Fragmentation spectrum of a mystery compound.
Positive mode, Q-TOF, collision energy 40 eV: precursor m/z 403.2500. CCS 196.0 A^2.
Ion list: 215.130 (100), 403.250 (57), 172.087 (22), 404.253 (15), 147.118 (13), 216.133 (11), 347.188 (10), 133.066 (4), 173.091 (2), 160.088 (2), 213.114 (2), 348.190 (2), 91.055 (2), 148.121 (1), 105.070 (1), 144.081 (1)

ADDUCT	[M+H]+
FORMULA	C25H30N4O
SMILES	C1Cn2c(Cc3ccccc3)nnc2CN1C(=O)CCc1ccc(C(C)(C)C)cc1
